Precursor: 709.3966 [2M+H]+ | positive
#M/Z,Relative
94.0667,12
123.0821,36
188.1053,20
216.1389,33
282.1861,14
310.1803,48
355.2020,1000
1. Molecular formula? C21H26N2O3
2. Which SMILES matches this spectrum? CCC1(c2ccc(NC(=O)C3C4CCCCC43)cc2)CCC(=O)NC1=O
3. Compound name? N-[4-(3-ethyl-2,6-dioxopiperidin-3-yl)phenyl]bicyclo[4.1.0]heptane-7-carboxamide
4. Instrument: Bruker timsTOF Pro 2
5. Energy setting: 20/40/60 eV combined
6. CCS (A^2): 267.2
